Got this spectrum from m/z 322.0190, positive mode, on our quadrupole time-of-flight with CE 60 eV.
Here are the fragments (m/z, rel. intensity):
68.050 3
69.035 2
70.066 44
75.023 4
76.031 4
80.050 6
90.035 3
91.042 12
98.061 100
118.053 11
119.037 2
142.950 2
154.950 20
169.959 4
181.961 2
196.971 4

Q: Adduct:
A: [M+H]+
Q: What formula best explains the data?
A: C13H12BrN3O2
Q: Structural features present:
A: lactam, benzene ring, aryl bromide
Q: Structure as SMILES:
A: CN1CC(c2nc(-c3ccccc3Br)no2)CC1=O
